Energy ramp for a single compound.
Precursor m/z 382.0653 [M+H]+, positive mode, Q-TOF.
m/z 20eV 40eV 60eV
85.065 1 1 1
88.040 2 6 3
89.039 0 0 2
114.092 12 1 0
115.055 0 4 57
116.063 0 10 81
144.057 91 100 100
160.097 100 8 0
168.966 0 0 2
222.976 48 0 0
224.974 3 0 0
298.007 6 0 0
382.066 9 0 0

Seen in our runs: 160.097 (C7H14NO3+) tops the low-energy scan, 144.057 (C10H8O+) tops the high-energy scan.
Which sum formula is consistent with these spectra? C17H20BrNO4. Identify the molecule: 2-{1-[2-(3-bromophenyl)cyclopropyl]-N-(oxan-4-yl)formamido}acetic acid. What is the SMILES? O=C(O)CN(C(=O)C1CC1c1cccc(Br)c1)C1CCOCC1.
